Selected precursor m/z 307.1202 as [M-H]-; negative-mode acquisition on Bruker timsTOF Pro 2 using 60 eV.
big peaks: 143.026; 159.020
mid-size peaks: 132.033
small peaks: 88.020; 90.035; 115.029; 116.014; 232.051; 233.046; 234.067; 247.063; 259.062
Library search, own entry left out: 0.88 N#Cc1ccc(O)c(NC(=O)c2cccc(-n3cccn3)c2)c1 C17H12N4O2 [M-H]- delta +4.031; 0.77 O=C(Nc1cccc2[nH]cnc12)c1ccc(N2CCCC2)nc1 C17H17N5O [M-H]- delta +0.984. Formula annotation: C17H16N4O2. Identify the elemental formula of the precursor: C17H15N4O2-. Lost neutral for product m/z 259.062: C2H8O. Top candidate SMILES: N#Cc1ccc(O)c(NC(=O)c2ccc(N3CCCC3)nc2)c1.
